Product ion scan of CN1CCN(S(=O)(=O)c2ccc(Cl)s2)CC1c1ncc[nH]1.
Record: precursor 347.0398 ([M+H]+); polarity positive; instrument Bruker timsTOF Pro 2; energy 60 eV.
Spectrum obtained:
Abundant (above 30% of base peak): 69.045 97.077
Less abundant (5-30%): 82.053 83.060 96.069
Low abundance (below 5%): 68.050 70.065 81.045
Ion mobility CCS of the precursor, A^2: 172.0
